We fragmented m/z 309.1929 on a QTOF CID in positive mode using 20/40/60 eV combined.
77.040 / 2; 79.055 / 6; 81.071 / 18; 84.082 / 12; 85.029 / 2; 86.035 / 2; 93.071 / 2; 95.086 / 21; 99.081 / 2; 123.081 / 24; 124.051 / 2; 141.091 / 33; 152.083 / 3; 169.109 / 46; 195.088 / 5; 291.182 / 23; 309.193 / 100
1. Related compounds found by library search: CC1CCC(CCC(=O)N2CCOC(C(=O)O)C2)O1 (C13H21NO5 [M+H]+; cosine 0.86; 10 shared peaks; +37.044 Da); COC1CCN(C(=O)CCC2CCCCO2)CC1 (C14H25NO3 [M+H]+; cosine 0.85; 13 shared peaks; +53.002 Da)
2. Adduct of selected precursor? [M+H]+
3. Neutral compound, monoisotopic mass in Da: 308.1848
4. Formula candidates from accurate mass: C15H24N4O3 (+2.5 ppm), C13H29N2O4P (-2.8 ppm), C15H27ClF2N2 (+8.2 ppm), C12H28N4O3S (-8.4 ppm); 14 CHNOPSFCl formulas within 10 ppm
5. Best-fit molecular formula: C15H24N4O3
6. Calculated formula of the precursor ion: C15H25N4O3+
7. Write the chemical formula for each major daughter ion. 291.182 C15H23N4O2+, 169.109 C7H13N4O+, 141.091 C8H13O2+, 123.081 C8H11O+, 95.086 C7H11+, 84.082 C5H10N+, 81.071 C6H9+, 79.055 C6H7+
8. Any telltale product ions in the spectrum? 84.082 = tetrahydropyridinium (piperidine type)
9. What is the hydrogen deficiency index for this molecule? 6
10. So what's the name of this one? 4-{1-[3-(5-methyloxolan-2-yl)propanoyl]piperidin-4-yl}-4,5-dihydro-1H-1,2,4-triazol-5-one
11. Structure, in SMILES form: CC1CCC(CCC(=O)N2CCC(n3cn[nH]c3=O)CC2)O1
